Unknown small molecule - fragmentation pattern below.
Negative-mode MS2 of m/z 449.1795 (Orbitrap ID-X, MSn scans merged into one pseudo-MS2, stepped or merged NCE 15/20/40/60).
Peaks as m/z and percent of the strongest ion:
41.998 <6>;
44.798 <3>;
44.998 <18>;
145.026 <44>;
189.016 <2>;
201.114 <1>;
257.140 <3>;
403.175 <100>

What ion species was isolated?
[M+HCOO]-
State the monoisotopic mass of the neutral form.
404.1824
Annotated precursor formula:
C22H24F3N4O3-
Assign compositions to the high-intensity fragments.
403.175 C21H22F3N4O-, 145.026 C7H4F3-, 41.998 CNO-
What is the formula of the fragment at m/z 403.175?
C21H22F3N4O-
What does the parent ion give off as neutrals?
CH2O2 (formic acid from the adduct) to 403.175
Which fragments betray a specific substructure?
41.998 = cyanate
Q: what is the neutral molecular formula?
C21H23F3N4O
Degree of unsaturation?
11
Functional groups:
amide; benzene ring; piperidine; trifluoromethyl
Structural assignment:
O=C(NC1CCN(c2cc3c(nn2)CCCC3)CC1)c1cccc(C(F)(F)F)c1
